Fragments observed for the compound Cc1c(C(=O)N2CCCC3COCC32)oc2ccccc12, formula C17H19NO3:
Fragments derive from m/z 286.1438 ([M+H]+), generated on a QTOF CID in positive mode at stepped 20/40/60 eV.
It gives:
TALL, >30%: 159.0448 [C10H7O2+] 286.1443 [C17H20NO3+]. MEDIUM, 5-30%: 77.0387 [C6H5+] 103.0545 [C8H7+]. SHORT, <5%: 115.0543 [C9H7+] 131.0498 [C9H7O+].
CCS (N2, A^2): 164.2
